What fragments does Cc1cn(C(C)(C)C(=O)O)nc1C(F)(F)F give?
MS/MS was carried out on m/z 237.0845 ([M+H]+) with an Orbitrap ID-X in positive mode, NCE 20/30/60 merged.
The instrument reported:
41.0385 (7), 45.0334 (3), 59.0489 (15), 69.0334 (15), 81.0443 (4), 87.0439 (4), 131.0412 (64), 149.0519 (27), 151.0477 (55), 171.0730 (3), 191.0790 (100), 219.0738 (5), 237.0847 (29)
